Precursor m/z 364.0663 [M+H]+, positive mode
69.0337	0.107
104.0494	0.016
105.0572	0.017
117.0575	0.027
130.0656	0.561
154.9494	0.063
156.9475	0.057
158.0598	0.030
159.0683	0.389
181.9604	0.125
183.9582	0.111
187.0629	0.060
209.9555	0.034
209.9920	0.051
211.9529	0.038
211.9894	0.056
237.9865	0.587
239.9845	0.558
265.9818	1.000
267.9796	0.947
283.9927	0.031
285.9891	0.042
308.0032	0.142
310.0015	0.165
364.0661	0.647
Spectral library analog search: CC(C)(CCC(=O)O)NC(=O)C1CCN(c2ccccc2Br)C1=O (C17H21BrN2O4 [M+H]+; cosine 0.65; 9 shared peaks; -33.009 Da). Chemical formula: C16H18BrN3O2. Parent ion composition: C16H19BrN3O2+. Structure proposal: CC(C)(C)c1noc(C2CCN(c3ccccc3Br)C2=O)n1. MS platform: Bruker timsTOF Pro 2. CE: stepped 20/40/60 eV. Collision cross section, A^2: 175.1.
